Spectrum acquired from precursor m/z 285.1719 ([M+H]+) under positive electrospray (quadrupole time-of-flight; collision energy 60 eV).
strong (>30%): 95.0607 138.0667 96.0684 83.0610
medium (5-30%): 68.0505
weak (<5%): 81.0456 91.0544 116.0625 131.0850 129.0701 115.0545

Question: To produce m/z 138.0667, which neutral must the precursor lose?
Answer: C10H13N
Question: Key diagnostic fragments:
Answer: 91.0544 = benzyl/tropylium
Question: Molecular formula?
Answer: C16H20N4O
Question: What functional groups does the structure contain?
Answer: urea, benzene ring, pyrrolidine, imidazole
Question: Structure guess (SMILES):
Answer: n1cc(CNC(=O)N2CCC(c3ccccc3)C2)n(C)c1
